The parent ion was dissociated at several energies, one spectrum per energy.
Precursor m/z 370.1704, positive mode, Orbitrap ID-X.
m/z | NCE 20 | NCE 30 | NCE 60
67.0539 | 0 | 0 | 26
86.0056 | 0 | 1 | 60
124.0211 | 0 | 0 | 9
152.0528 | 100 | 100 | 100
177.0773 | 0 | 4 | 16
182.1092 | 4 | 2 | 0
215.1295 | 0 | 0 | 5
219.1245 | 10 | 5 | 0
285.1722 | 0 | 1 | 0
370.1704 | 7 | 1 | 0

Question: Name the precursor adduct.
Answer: [M+H]+
Question: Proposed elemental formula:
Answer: C19H23N5OS
Question: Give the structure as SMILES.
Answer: Cc1cc(C(=O)NC2(c3nccs3)CCCC2)c2cnn(C(C)C)c2n1
